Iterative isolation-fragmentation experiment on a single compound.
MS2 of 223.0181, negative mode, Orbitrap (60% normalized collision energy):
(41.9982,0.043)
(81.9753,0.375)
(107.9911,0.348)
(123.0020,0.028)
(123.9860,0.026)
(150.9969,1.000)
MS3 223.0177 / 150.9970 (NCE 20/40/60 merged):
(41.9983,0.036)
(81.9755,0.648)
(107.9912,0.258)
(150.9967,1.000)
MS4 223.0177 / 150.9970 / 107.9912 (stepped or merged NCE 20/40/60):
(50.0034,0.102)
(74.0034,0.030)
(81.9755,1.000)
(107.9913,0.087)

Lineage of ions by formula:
C9H7N2O3S-, minus C3H4O2 gives C6H3N2OS-, minus CHNO gives C5H2NS-
{"adduct": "[M-H]-", "formula": "C9H8N2O3S", "smiles": "O=C(O)CCn1cnc2ccsc2c1=O"}
